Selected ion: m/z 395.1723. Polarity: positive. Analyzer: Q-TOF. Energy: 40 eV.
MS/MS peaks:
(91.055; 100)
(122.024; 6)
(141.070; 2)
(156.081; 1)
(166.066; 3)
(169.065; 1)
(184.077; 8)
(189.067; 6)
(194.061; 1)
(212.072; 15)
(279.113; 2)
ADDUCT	[M+H]+
FORMULA	C21H22N4O4
SMILES	CCc1nnc(C2CC(O)CN2C(=O)c2ccnc(OCc3ccccc3)c2)o1
NAME	(3R,5R)-1-[2-(benzyloxy)pyridine-4-carbonyl]-5-(5-ethyl-1,3,4-oxadiazol-2-yl)pyrrolidin-3-ol
